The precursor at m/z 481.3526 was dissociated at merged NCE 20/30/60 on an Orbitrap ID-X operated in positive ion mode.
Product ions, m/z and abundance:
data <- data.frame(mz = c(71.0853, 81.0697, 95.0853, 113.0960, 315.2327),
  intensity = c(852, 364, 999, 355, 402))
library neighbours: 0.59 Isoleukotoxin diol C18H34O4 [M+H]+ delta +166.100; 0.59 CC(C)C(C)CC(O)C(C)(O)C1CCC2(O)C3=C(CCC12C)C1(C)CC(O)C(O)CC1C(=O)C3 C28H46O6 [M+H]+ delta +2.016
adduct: [M+H]+
candidate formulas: C28H48O6 (+0.5 ppm), C22H49FN6S2 (+1.9 ppm), C23H49ClN4O4 (+2.3 ppm), C23H50Cl2N6 (-4.3 ppm); 26 CHNOPSFCl formulas within 5 ppm
formula: C28H48O6
class: Steroids and steroid derivatives / Steroid lactones
smiles: CC(C)C(C)C(O)C(O)C(C)C1CCC2C3COC(=O)C4CC(O)C(O)CC4(C)C3CCC12C
reported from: Vicia faba, Catharanthus roseus, Arabidopsis thaliana and 8 more
